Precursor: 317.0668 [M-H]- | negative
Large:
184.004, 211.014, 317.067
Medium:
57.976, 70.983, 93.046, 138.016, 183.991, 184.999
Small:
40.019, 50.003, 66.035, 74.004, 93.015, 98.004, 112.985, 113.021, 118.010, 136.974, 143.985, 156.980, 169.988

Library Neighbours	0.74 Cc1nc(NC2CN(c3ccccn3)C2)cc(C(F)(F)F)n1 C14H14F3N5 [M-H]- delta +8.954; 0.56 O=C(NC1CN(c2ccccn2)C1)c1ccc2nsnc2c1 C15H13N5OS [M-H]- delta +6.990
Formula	C15H12F2N4S
Fragments	211.014 C9H5F2N2S-, 184.004 C8H4F2NS-, 93.046 C5H5N2-
Smiles	Fc1cc(F)c2nc(NC3CN(c4ccccn4)C3)sc2c1
Name	4,6-difluoro-N-[1-(pyridin-2-yl)azetidin-3-yl]-1,3-benzothiazol-2-amine
Instrument	Orbitrap ID-X, MSn scans merged into one pseudo-MS2
Collision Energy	NCE 20/40/45/60 merged
